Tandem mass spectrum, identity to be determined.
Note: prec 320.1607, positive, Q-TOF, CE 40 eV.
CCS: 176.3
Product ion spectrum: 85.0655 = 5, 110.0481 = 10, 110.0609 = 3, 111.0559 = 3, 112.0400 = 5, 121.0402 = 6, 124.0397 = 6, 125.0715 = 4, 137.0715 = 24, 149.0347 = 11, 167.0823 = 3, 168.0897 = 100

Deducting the [M+H]+ adduct from the precursor gives 320.1607 - 1.0073 = 319.1534 Da.
Considering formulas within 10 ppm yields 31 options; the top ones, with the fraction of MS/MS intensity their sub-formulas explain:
C16H21N3O4 +0.7 ppm, 100%
C9H21N9O2S -1.5 ppm, 94%
C12H17N9O2 +9.1 ppm, 100%
Fragment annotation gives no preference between C16H21N3O4 and C12H17N9O2; C16H21N3O4 is the formula (+0.7 ppm, RDBE 8).
Explaining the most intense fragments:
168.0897 C8H12N2O2+, loss of C8H10NO2
149.0347 C7H5N2O2+, loss of C9H17NO2
137.0715 C7H9N2O+, loss of C9H13NO3
124.0397 C6H6NO2+, loss of C10H16N2O2
121.0402 C6H5N2O+, loss of C10H17NO3
112.0400 C5H6NO2+, loss of C11H16N2O2
110.0481 C5H6N2O+, loss of C11H16NO3
Interpreted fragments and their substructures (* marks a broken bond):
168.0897 *Cc1nnc(C2CCCOC2)o1
124.0397 *COc1cccnc1O*
112.0400 *Oc1cccnc1O*
Verdict: CC(C)Oc1ncccc1OCc1nnc(C2CCCOC2)o1 (formula C16H21N3O4).
